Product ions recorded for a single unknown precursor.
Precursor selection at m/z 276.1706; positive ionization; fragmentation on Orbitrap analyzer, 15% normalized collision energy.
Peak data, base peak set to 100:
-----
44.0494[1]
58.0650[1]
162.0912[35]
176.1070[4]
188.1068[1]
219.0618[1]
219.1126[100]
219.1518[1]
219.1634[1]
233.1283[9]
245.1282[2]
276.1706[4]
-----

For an [M+H]+ ion, the uncharged species has mass 276.1706 - 1.0073 = 275.1633 Da.
Searched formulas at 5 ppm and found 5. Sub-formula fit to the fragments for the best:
C15H21N3O2 -0.2 ppm, 99%
C8H21N9S -2.7 ppm, 1%
C10H22ClN7 +2.9 ppm, 4%
C12H22FN3O3 -4.3 ppm, 1%
Final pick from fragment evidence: C15H21N3O2, at -0.2 ppm, RDBE 7.
Formulas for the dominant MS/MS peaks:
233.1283 C13H17N2O2+, loss of C2H5N
219.1126 C12H15N2O2+, loss of C3H7N
176.1070 C11H14NO+, loss of C4H8N2O
162.0912 C10H12NO+, loss of C5H10N2O
Pretty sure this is physostigmine, C15H21N3O2, SMILES O(C(=O)NC)c1ccc2c(c1)C1(C)CCN(C)C1N2C.
NP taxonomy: Alkaloids > Tryptophan alkaloids > Pyrroloindole alkaloids
